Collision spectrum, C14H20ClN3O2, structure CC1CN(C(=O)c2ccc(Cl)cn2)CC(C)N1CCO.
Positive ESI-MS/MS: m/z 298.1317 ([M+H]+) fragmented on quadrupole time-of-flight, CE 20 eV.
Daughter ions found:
98.097:2 102.091:7 139.990:3 183.032:7 197.048:36 237.079:24 240.088:6 241.074:50 280.122:13 298.132:100
Ion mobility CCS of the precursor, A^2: 169.6
